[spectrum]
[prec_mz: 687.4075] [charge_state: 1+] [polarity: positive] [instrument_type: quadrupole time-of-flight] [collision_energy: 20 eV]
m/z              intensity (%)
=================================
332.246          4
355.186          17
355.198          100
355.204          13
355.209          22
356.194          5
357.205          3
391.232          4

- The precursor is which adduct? [2M+Na]+
- Neutral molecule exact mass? 332.2100
- Proposed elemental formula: C19H28N2O3
